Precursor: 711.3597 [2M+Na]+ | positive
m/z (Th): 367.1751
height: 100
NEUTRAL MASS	344.1848
FORMULA	C18H24N4O3
FRAGMENTS	367.1751 C18H24N4NaO3+
INSTRUMENT	Bruker timsTOF Pro 2
COLLISION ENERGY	40 eV
CCS	277.5
